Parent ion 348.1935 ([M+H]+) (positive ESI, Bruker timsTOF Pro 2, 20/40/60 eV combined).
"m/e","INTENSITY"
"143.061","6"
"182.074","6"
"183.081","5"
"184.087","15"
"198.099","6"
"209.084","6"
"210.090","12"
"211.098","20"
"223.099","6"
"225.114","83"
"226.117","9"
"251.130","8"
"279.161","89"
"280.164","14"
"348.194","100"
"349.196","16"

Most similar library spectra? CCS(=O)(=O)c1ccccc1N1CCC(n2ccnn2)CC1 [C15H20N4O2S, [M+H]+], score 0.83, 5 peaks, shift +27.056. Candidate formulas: C16H30FN3S2 (-0.8 ppm), C19H21N7 (+1.1 ppm), C11H22F5N7 (+1.6 ppm), C15H26FN3O5 (+1.7 ppm); 36 CHNOPSFCl formulas within 10 ppm. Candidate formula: C19H21N7. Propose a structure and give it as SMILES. Cc1cc2nc(N3CCCC(Cn4cncn4)C3)c3ccccc3n2n1.
